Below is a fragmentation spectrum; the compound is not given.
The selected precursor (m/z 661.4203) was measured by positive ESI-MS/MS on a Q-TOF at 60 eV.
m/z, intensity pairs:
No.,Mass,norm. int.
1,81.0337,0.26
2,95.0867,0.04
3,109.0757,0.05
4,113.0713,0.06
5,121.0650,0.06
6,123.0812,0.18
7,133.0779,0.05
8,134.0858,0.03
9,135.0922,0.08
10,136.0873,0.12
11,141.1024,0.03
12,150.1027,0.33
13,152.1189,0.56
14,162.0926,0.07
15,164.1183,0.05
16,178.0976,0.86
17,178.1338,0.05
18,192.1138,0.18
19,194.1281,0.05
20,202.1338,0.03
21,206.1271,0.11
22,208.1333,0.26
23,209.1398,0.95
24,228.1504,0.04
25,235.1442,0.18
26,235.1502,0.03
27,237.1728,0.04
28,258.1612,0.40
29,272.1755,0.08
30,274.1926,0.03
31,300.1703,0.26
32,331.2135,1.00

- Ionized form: [2M+H]+
- Monoisotopic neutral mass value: 330.2056
- What's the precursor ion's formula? C36H53N8O4+
- Interpreted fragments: 258.1612 C15H20N3O+; 152.1189 C8H14N3+; 150.1027 C8H12N3+; 123.0812 C8H11O+; 81.0337 C5H5O+
- What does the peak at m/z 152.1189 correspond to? C8H14N3+
- Formula: C18H26N4O2
- How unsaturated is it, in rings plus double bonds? 8
- Detected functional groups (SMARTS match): lactam; secondary amine; furan; pyrazole
- SMILES: C1(c2cnn(C)c2C)C(NC(C)CCc2ccco2)CC(=O)N1C
